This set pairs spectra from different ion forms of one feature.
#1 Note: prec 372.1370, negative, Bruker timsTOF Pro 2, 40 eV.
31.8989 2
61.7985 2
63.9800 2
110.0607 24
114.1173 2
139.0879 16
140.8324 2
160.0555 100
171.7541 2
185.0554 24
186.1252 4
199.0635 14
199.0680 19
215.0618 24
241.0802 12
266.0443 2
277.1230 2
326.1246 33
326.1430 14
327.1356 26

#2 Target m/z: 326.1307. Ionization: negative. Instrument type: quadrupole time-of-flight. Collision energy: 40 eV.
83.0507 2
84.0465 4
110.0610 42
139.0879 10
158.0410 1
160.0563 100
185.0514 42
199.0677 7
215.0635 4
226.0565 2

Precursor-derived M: 327.1388 from 372.1370 as [M+HCOO]-, 327.1380 from 326.1307 as [M-H]-.
1. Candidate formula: C18H18FN3O2
2. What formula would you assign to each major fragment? from the [M+HCOO]- precursor, 241.0802 C14H10FN2O-; 199.0680 C12H8FN2-; 160.0555 C10H7FN-; 139.0879 C7H11N2O-; 110.0607 C6H8NO-
3. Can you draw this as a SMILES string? O=C(NC1CN(C(=O)c2c[nH]cc2-c2ccc(F)cc2)C1)C1CC1
4. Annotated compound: N-{1-[4-(4-fluorophenyl)-1H-pyrrole-3-carbonyl]azetidin-3-yl}cyclopropanecarboxamide
